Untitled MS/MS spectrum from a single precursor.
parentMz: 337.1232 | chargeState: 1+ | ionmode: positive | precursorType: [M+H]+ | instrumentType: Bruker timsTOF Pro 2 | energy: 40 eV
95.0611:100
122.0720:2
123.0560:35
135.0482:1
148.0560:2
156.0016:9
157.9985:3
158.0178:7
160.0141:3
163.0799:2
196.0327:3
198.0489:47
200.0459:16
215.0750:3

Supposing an [M+H]+ ion, M works out to 337.1232 - 1.0073 = 336.1159 Da.
Elemental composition C16H18ClFN4O (+1.8 ppm, RDBE 9), picked from 76 formulas within 10 ppm.
Taking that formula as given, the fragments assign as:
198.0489 C10H10ClFN+, loss of C6H9N3O
158.0178 C7H6ClFN+, loss of C9H13N3O
156.0016 C7H4ClFN+, loss of C9H15N3O
123.0560 C6H7N2O+, loss of C10H12ClFN2
Verdict: Cc1cc(CC(=O)NC2CCN(c3ccc(Cl)c(F)c3)C2)n[nH]1 (formula C16H18ClFN4O).
